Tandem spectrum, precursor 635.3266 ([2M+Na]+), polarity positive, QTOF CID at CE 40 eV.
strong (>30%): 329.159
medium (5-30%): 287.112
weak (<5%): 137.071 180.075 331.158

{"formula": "C15H22N4O3", "precursor_ion": "C30H44N8NaO6+", "smiles": "CC(C)Oc1ncccc1CNC(=O)N1CCC(C(N)=O)C1"}
